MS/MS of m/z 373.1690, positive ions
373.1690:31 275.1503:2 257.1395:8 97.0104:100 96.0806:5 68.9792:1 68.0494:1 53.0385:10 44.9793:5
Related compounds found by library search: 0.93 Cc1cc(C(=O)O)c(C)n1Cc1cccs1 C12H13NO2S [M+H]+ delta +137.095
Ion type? [M+H]+
Which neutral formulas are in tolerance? C19H24N4O2S (-0.7 ppm), C13H27Cl2FN6O (+2.6 ppm), C14H28O11 (-3.9 ppm); 37 CHNOPSFCl formulas within 5 ppm
Formula: C19H24N4O2S
The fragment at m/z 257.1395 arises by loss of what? C5H8OS
How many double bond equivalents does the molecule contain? 10
Q: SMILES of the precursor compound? O=C(NCC1CCN(Cc2cccs2)CC1)c1cc(=O)[nH]c(C2CC2)n1
Instrument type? Orbitrap ID-X, MSn scans merged into one pseudo-MS2
Energy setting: NCE 15/20/30/40/60 merged
